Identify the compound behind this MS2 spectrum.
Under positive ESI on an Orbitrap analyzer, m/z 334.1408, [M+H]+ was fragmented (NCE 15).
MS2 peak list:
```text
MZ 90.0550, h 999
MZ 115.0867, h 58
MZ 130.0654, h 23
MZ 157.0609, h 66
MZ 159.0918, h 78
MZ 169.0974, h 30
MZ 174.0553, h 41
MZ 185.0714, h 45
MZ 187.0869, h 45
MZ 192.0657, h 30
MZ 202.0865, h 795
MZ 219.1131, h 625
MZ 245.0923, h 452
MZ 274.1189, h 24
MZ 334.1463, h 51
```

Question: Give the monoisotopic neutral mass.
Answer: 333.1325
Question: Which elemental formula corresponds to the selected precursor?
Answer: C16H20N3O5+
Question: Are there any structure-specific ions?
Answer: 159.0918 = tryptophan immonium, 130.0654 = indolylmethyl (quinolinium)
Question: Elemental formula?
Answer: C16H19N3O5
Question: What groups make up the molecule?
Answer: ester; methoxy; urea; benzene ring; indole
Question: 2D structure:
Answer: COC(=O)CNC(=O)NC(Cc1c[nH]c2ccccc12)C(=O)OC
